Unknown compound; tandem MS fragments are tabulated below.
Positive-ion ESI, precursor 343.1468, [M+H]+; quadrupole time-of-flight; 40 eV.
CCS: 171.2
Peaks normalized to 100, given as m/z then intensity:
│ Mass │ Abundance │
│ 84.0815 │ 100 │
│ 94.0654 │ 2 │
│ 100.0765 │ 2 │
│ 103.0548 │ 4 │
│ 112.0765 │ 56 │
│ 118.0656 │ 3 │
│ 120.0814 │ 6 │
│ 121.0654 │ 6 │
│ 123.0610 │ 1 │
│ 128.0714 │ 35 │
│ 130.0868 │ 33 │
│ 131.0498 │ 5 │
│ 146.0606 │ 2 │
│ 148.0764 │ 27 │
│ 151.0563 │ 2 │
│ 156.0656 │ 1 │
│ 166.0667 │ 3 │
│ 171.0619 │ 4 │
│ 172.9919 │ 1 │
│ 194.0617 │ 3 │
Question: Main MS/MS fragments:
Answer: 128.0714 C6H10NO2+; 112.0765 C6H10NO+; 84.0815 C5H10N+
Question: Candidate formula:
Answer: C16H20F2N2O4
Question: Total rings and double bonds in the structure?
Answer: 7
Question: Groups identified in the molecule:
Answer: carboxylic acid, urea, benzene ring, piperidine
Question: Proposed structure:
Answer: O=C(O)C1CCCN(C(=O)NCCc2ccccc2OC(F)F)C1
